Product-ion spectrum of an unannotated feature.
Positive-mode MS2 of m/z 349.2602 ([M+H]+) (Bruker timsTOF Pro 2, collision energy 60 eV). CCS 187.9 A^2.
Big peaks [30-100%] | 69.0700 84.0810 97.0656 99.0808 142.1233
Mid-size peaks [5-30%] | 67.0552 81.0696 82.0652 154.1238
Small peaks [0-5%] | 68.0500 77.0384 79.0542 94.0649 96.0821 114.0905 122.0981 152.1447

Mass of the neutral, [M+H]+ basis: 349.2602 - 1.0073 = 348.2529 Da
There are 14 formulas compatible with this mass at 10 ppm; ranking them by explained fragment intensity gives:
C19H32N4O2 +1.1 ppm, 100%
C12H29FN10O +5.6 ppm, 100%
C16H33FN4O3 -2.1 ppm, 98%
Equal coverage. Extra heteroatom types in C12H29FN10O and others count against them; C19H32N4O2 stands (+1.1 ppm, RDBE 6).
Working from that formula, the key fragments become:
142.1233 C8H16NO+, loss of C11H17N3O
99.0808 C6H11O+, loss of C13H22N4O
97.0656 C6H9O+, loss of C13H24N4O
84.0810 C5H10N+, loss of C14H23N3O2; tetrahydropyridinium (piperidine type)
82.0652 C5H8N+, loss of C14H25N3O2
69.0700 C5H9+, loss of C14H24N4O2; prenyl cation
67.0552 C5H7+, loss of C14H26N4O2
Product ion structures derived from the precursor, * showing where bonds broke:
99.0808 *C(*)C1CCOCC1
97.0656 *C(*)C1CCOCC1
69.0700 *CC=C(C)C
67.0552 *CC=C(C)C
The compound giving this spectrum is N-[(3-methyl-1,2,4-oxadiazol-5-yl)(oxan-4-yl)methyl]-1-(3-methylbut-2-en-1-yl)piperidin-4-amine, C19H32N4O2, SMILES CC(C)=CCN1CCC(NC(c2nc(C)no2)C2CCOCC2)CC1.
